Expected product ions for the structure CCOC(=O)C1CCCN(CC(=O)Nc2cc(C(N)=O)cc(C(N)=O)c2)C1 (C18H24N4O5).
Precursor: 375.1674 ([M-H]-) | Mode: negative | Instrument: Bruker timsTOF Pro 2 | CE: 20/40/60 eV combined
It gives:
LARGE | 375.1665 [C18H23N4O5-] 329.1256 [C16H17N4O4-] 235.0836 [C10H11N4O3-] 178.0620 [C8H8N3O2-]
MEDIUM | 204.0400 [C9H6N3O3-]
CCS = 199.1
